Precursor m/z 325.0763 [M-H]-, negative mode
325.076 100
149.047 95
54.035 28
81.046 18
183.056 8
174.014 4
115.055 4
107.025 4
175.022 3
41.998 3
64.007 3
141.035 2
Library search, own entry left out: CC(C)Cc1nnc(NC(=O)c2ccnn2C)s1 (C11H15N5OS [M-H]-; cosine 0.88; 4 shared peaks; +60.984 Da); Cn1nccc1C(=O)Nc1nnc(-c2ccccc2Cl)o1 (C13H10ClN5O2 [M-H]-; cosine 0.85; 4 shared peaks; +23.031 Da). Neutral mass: 326.0837. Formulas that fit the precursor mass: C16H14N4O2S (-0.5 ppm), C11H17F2N2O5P (-2.3 ppm), C11H18O11 (-4.1 ppm), C7H14F4N4O6 (-4.2 ppm); 41 CHNOPSFCl formulas within 5 ppm. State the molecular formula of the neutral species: C16H14N4O2S. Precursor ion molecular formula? C16H13N4O2S-. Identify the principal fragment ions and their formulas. 107.025 C5H3N2O-, 81.046 C4H5N2-, 64.007 C3N2-, 41.998 CNO-. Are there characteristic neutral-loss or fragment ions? 41.998 = cyanate. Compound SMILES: CC(=O)c1sc(NC(=O)c2ccnn2C)nc1-c1ccccc1. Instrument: Orbitrap ID-X, MSn scans merged into one pseudo-MS2. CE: NCE 20/40/60 merged.
